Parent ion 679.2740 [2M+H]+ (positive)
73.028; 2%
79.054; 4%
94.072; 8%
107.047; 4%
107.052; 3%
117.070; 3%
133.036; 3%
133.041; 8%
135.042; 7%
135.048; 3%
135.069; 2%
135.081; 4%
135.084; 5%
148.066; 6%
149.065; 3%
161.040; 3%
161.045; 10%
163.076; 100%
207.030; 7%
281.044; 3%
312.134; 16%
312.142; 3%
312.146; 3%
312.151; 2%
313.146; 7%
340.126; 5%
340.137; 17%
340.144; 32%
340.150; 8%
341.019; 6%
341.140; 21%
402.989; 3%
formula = C17H17N5O3
precursor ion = C34H35N10O6+
fragments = 79.054 C6H7+
smiles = Cn1nnc2cc(C(=O)NCc3ccc4c(c3)OCCCO4)cnc21
instrument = Bruker timsTOF Pro 2
collision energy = 60 eV
ccs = 241.0
